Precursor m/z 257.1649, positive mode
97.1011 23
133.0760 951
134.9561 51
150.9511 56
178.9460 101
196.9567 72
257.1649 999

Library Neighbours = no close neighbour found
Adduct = [M+H]+
Neutral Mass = 256.1576
Candidate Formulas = C16H20N2O (+0.2 ppm), C8H22ClFN6 (-0.9 ppm), C6H18F2N8O (+1.8 ppm), C13H21FN2O2 (-4.2 ppm)
Formula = C16H20N2O
Fragments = 133.0760 C8H9N2+
Smiles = O=C(CC1CCCCC1)Nc1cccc2[nH]ccc12
Instrument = Orbitrap ID-X
Collision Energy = NCE 20
